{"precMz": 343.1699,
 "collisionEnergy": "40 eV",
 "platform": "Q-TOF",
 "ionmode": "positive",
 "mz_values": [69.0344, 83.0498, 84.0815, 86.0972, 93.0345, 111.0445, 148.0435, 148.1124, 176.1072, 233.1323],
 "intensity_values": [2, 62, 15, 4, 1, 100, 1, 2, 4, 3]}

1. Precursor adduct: [M+H]+
2. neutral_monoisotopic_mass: 342.1613
3. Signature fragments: 84.0815 = tetrahydropyridinium (piperidine type)
4. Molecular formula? C16H26N2O4S
5. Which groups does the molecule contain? alcohol, tertiary amine, sulfonamide, piperidine, furan
6. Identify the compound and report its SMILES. O=S(=O)(NC1CCCC1)C1CCCN(Cc2ccc(CO)o2)C1
